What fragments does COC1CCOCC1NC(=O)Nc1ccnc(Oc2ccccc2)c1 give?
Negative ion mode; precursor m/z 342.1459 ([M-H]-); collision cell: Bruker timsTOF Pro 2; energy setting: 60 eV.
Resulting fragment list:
185.074; 5 = C11H9N2O-
144.045; 100
143.061; 36
142.066; 21 = C10H8N-
141.046; 4
118.066; 4
117.033; 4
116.050; 18
109.041; 3 = C5H5N2O-
93.035; 61 = C6H5O-
92.052; 19
92.015; 2 = C5H2NO-
66.035; 4 = C4H4N-
